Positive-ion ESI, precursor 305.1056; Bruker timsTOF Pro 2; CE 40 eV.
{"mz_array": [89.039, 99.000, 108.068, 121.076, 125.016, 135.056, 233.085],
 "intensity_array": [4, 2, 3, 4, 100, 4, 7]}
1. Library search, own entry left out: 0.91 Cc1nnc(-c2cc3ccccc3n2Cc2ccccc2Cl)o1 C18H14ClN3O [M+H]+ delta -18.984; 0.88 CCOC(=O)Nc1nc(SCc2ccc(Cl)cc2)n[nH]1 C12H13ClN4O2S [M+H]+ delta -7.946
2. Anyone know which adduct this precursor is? [M+H]+
3. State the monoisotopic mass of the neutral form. 304.0979
4. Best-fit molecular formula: C16H17ClN2O2
5. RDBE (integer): 9
6. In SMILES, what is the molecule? CC(O)C(=O)Nc1ccccc1NCc1ccc(Cl)cc1
